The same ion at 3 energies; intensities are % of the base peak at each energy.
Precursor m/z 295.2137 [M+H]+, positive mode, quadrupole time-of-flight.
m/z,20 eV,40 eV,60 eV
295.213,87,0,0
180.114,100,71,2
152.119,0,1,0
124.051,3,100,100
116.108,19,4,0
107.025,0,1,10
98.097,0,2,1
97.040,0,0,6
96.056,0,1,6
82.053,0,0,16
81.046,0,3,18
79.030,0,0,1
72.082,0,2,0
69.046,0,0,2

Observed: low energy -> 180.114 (C9H14N3O+) base peak; high energy -> 124.051 (C5H6N3O+) base peak.
FRAGMENTS	180.114 C9H14N3O+; 124.051 C5H6N3O+; 116.108 C6H14NO+; 107.025 C5H3N2O+; 82.053 C4H6N2+; 81.046 C4H5N2+
FORMULA	C15H26N4O2
SMILES	CCCCn1ncc(NC(=O)N2CCCOC(C)C2)c1C
